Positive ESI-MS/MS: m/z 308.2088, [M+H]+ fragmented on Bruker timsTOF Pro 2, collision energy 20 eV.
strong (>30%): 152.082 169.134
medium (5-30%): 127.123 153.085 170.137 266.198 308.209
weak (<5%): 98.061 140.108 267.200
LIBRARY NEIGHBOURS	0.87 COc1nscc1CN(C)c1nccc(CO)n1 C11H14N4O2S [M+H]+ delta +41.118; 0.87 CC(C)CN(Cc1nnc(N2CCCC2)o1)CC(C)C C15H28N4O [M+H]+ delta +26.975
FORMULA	C15H25N5O2
PRECURSOR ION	C15H26N5O2+
SMILES	O=C(C)N1CCN(Cc2nnc(N3CCCC3)o2)CC1(C)C
